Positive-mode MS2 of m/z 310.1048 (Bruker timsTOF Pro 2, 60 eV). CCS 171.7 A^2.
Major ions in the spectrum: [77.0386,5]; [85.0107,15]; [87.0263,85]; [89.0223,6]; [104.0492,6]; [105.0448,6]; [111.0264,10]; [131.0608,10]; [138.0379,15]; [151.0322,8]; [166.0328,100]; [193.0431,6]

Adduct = [M+H]+
Neutral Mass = 309.0970
Precursor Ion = C14H20N3OS2+
Fragments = 193.0431 C9H9N2OS+, 151.0322 C7H7N2S+, 111.0264 C6H7S+, 87.0263 C4H7S+, 85.0107 C4H5S+
Formula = C14H19N3OS2
Rdbe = 7
Groups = tertiary amine; thioether; thiophene; pyrimidine
Smiles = Cc1sc2nc(CN(C)C3CCSC3)[nH]c(=O)c2c1C
